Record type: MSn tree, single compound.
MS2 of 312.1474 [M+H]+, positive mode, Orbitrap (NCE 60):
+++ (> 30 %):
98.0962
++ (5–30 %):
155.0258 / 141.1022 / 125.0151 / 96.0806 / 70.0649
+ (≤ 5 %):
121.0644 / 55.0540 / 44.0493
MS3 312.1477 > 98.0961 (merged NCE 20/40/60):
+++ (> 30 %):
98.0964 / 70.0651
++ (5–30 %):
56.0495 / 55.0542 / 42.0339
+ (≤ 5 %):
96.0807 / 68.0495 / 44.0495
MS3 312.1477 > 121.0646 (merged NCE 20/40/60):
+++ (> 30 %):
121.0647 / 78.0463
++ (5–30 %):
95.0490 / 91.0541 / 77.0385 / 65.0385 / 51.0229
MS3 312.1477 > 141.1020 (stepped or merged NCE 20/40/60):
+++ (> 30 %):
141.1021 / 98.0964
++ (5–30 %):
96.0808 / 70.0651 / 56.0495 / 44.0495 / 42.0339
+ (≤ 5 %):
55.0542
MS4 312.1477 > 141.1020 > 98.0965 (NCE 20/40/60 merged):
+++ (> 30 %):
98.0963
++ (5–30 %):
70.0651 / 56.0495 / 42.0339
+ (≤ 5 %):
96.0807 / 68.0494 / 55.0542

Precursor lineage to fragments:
C15H23ClN3O2+ -(C9H11ClN2O2)-> C6H12N+
C15H23ClN3O2+ -(C7H14ClN3O)-> C8H9O+
C15H23ClN3O2+ -(C8H10ClNO)-> C7H13N2O+ -(CHNO)-> C6H12N+
What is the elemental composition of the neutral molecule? C15H22ClN3O2
Candidate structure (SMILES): COc1cc(Cl)ccc1CNC(=O)NCC1CCCN1C
